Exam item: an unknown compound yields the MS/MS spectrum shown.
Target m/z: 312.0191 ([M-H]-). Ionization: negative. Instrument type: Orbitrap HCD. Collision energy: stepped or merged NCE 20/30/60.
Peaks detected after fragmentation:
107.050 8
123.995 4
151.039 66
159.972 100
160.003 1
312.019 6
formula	C14H13Cl2NO3
smiles	O=C(O)C1CC=CCC1C(=O)Nc1cc(Cl)ccc1Cl
name	6-[(2,5-dichlorophenyl)carbamoyl]cyclohex-3-ene-1-carboxylic acid
